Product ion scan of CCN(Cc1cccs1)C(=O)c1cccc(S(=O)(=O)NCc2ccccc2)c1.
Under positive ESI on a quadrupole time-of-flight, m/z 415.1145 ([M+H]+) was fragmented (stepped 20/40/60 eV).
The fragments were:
[91.0549] 3
[97.0112] 100
[99.0069] 5
[105.0341] 7
[121.0287] 3
[168.9955] 6
[274.0537] 36
[276.0526] 3
[331.1114] 8
[415.1160] 7
